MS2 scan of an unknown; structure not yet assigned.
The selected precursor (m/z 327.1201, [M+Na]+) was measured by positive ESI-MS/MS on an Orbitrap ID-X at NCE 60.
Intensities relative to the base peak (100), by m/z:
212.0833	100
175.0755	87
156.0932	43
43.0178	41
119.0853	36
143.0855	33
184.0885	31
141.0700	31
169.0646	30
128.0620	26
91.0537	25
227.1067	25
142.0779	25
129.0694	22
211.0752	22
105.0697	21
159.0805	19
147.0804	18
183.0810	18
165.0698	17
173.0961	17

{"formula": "C17H20O5", "np_class": "Terpenoids > Sesquiterpenoids", "smiles": "CC(=O)OC1c2c(C)coc2C(=O)C23OC2CCC(C)C13C", "name": "1,10-Epoxydecompositin", "main_genus": "Euryops"}
